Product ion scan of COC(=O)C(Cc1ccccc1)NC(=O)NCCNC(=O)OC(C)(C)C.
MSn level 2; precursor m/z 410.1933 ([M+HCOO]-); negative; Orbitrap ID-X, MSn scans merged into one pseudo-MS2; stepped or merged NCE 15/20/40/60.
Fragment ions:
41.9982:426[CNO-] 44.9976:999[CHO2-] 141.0538:173 167.0329:45 241.1057:73 258.0870:440 332.1596:347
